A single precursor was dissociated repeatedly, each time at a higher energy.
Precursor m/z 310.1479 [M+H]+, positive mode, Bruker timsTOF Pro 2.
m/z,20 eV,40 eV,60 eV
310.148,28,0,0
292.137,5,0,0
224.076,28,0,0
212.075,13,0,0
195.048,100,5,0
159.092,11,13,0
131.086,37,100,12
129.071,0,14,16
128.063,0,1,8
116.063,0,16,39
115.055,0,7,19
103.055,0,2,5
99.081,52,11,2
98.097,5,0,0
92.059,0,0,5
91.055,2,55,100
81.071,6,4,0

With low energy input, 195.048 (C10H11O2S+) is the prominent product ion; with high energy input, 91.055 (C7H7+) is.
{"formula": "C16H23NO3S", "smiles": "O=S(=O)(NCC1CCOCC1)c1ccc2c(c1)CCCC2"}
